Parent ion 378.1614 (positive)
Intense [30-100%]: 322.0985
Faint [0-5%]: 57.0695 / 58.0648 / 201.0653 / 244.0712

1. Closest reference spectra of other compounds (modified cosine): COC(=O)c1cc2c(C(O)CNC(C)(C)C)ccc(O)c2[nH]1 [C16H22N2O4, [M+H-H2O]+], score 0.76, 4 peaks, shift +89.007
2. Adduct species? [M+H]+
3. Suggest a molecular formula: C22H20FN3O2
4. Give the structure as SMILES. CC(C)Cn1c(-c2ccc(F)cc2)nc2c(c(=O)c3ccccc3n2C)c1=O
5. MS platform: Orbitrap ID-X
6. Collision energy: NCE 45%
